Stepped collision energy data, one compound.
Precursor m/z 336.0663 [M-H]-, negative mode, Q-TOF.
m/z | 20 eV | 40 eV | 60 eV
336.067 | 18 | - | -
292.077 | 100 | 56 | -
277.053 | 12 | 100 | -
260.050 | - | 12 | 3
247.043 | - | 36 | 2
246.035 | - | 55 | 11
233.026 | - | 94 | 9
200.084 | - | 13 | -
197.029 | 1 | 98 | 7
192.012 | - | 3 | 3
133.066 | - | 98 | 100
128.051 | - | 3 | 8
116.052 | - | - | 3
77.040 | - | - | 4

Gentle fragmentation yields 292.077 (C13H14N3O3S-) as the main ion, while stronger fragmentation makes 133.066 (C9H9O-) the main ion.
{"fragments": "292.077 C13H14N3O3S-, 260.050 C12H10N3O2S-, 246.035 C11H8N3O2S-, 197.029 C9H9O3S-, 133.066 C9H9O-", "formula": "C14H15N3O5S", "smiles": "Cn1ncc(NS(=O)(=O)c2cccc3c2OCCC3)c1C(=O)O"}
